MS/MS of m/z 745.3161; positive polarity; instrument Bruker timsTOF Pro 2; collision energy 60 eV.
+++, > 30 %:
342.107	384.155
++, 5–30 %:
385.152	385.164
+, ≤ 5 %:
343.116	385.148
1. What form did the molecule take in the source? [2M+Na]+
2. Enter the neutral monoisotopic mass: 361.1638
3. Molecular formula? C18H23N3O5
4. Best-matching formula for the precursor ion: C36H46N6NaO10+
5. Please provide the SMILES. CCn1c(=O)c2ccccc2n(CC(=O)NCCC(=O)OC(C)C)c1=O
